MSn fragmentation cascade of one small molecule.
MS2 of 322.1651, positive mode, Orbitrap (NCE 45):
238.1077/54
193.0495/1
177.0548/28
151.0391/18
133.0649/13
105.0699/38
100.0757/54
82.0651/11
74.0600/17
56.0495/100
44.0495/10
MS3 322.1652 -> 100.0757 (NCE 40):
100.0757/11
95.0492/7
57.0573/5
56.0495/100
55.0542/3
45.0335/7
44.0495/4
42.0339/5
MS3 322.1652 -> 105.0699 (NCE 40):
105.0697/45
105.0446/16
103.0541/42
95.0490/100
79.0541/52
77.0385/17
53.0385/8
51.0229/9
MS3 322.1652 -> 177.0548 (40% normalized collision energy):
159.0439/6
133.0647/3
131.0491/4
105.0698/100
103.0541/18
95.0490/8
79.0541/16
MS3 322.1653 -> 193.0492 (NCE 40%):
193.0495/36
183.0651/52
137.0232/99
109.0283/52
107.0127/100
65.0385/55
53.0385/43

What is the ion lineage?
C17H24NO5+ -(C12H14O4)-> C5H10NO+
C17H24NO5+ -(C9H15NO5)-> C8H9+
C17H24NO5+ -(C7H15NO2)-> C10H9O3+
C17H24NO5+ -(C7H15NO)-> C10H9O4+
Question: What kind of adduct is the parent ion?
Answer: [M+H]+
Question: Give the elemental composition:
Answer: C17H23NO5
Question: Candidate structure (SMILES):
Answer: O=C(O)c1ccc(OCC(O)CN2CCOCC23CCC3)cc1
